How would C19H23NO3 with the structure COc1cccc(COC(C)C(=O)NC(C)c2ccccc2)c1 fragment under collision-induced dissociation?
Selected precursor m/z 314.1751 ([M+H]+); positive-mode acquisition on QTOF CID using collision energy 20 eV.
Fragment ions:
225.128, 17
210.113, 7
121.065, 100
91.055, 2
Collision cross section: 171.8
